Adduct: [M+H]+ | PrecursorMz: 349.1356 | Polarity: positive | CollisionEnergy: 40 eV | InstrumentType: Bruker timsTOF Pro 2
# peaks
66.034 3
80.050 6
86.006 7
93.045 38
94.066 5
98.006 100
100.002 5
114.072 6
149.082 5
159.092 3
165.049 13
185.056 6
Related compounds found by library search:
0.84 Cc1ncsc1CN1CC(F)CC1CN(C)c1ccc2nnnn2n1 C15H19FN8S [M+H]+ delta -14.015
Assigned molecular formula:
C14H17FN8S
Which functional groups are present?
tertiary amine, pyrrolidine, thiazole
Output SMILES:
CN(CC1CC(F)CN1Cc1nccs1)c1ccc2nnnn2n1
